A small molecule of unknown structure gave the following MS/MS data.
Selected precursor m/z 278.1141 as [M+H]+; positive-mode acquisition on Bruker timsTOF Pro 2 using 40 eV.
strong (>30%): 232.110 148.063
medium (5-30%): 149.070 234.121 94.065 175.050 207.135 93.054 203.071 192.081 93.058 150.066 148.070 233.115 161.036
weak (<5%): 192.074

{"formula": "C13H15N3O4", "smiles": "CCC(NC(=O)c1ccc2[nH]c(=O)n(C)c2c1)C(=O)O", "name": "(2S)-2-[(3-methyl-2-oxo-2,3-dihydro-1H-1,3-benzodiazol-5-yl)formamido]butanoic acid"}
